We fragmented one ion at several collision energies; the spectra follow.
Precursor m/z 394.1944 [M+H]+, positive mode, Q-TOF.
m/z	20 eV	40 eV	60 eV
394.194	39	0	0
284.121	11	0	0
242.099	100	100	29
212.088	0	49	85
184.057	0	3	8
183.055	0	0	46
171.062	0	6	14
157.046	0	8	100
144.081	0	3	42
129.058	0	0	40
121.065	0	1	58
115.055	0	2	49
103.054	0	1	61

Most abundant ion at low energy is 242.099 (C12H14F2NO2+); at high energy it is 157.046 (C8H7F2O+).
Fragments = 284.121 C13H16F2N3O2+; 242.099 C12H14F2NO2+; 212.088 C11H12F2NO+; 171.062 C9H9F2O+; 157.046 C8H7F2O+; 144.081 C10H10N+; 129.058 C9H7N+; 121.065 C8H9O+
Formula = C20H25F2N3O3
Smiles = FC(F)Oc1cccc(C2CN(Cc3noc(C4CCCCC4)n3)CCO2)c1
